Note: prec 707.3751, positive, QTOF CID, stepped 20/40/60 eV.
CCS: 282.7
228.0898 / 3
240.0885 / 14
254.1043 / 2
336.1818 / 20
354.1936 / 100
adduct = [2M+H]+
formula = C19H23N5O2
precursor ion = C38H47N10O4+
fragments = 354.1936 C19H24N5O2+, 336.1818 C19H22N5O+, 240.0885 C12H10N5O+
smiles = O=c1[nH]c(NCC(O)C2CCCCC2)nc2c1cnn2-c1ccccc1
